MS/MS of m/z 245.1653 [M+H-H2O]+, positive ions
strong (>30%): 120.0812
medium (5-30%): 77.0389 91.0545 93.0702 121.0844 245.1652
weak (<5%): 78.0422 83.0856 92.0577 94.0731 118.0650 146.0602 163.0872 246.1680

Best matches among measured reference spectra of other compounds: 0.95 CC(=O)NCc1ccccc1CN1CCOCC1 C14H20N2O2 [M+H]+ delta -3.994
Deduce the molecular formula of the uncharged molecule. C15H22N2O2
What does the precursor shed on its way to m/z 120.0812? C7H11NO
Any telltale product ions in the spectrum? 91.0545 = benzyl/tropylium; 77.0389 = phenyl
Translate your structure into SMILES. O=C(NCc1ccccc1CO)NCC1CCCC1
MS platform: Bruker timsTOF Pro 2
Collision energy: stepped 20/40/60 eV
CCS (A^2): 160.6
